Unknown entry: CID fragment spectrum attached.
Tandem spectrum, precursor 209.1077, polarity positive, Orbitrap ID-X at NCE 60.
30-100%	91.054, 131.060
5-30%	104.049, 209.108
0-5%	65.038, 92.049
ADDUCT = [M+H]+
FORMULA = C14H12N2
SMILES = c1cccc(Cc2nc3ccccc3[nH]2)c1
NAME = Bendazol
REPORTED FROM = Illicium verum
